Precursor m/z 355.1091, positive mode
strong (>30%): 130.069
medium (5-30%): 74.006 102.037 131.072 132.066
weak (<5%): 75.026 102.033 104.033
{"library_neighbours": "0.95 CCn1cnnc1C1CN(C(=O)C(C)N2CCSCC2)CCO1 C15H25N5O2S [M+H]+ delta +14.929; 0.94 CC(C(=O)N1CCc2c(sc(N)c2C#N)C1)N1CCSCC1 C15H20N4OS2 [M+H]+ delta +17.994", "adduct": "[M+Na]+", "formula": "C17H20N2O3S", "fragments": "130.069 C6H12NS+, 102.037 C4H8NS+, 74.006 C2H4NS+", "smiles": "Cc1nc(C(=O)OCCN2CCSCC2)c(-c2ccccc2)o1", "name": "2-(thiomorpholin-4-yl)ethyl 2-methyl-5-phenyl-1,3-oxazole-4-carboxylate", "instrument": "Bruker timsTOF Pro 2", "collision_energy": "40 eV", "ccs": "183.3"}
